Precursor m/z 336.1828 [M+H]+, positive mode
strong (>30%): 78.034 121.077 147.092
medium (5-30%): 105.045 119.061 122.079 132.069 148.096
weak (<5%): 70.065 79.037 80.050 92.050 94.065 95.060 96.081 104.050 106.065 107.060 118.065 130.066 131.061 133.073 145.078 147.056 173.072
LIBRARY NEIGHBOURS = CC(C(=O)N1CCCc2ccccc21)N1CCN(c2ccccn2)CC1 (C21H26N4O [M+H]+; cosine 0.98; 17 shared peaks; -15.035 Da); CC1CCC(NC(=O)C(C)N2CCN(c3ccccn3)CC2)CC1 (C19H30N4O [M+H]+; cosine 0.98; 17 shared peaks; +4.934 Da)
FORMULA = C19H21N5O
FRAGMENTS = 147.092 C9H11N2+; 132.069 C8H8N2+; 121.077 C7H9N2+; 119.061 C7H7N2+; 78.034 C5H4N+
GROUPS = tertiary amine, benzene ring, pyridine, piperazine, pyrimidine
SMILES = CC(c1nc2ccccc2c(=O)[nH]1)N1CCN(c2ccccn2)CC1
INSTRUMENT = Bruker timsTOF Pro 2
COLLISION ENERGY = 60 eV
CCS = 181.0
